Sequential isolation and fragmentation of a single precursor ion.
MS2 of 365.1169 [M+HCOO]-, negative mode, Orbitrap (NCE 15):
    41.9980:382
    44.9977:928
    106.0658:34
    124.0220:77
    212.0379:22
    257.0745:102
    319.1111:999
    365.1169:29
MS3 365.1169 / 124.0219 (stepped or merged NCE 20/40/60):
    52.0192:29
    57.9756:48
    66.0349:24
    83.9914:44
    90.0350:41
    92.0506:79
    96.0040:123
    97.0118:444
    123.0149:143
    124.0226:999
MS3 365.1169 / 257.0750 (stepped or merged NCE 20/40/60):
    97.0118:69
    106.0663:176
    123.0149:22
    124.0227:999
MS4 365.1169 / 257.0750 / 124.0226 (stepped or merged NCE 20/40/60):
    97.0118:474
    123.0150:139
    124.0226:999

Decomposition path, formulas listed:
C17H21N2O5S-, minus C11H15NO5 gives C6H6NS-
C17H21N2O5S-, minus C3H8O4 gives C14H13N2OS-, minus C8H7NO gives C6H6NS-
What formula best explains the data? C16H20N2O3S
Translate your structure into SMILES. Cc1ccccc1NC(=O)NCC(OCCO)c1cccs1
